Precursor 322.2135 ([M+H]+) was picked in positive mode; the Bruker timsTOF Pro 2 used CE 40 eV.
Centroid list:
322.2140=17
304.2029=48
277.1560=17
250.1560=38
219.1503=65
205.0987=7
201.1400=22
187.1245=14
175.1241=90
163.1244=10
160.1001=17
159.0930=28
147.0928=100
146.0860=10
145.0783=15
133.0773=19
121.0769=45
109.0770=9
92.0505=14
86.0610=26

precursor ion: C17H28N3O3+
formula: C17H27N3O3
groups: amide, pyridine, morpholine
smiles: Cc1ccnc(N2CC(COCC(=O)N(C)C)OC(C)(C)C2)c1
name: 2-{[6,6-dimethyl-4-(4-methylpyridin-2-yl)morpholin-2-yl]methoxy}-N,N-dimethylacetamide
